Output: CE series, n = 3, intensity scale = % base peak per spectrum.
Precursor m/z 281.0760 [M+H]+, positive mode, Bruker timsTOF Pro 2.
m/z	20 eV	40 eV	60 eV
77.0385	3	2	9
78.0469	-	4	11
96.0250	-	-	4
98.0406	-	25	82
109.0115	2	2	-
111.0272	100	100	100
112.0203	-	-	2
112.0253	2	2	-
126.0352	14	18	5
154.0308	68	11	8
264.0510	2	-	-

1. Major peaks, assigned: 154.0308 C7H5FNO2+, 126.0352 C6H5FNO+, 98.0406 C5H5FN+
2. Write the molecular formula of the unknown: C13H13FN2O2S
3. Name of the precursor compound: 2-(5-fluoro-2-oxo-1,2-dihydropyridin-1-yl)-N-[(3-methylthiophen-2-yl)methyl]acetamide
4. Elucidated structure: Cc1ccsc1CNC(=O)Cn1cc(F)ccc1=O
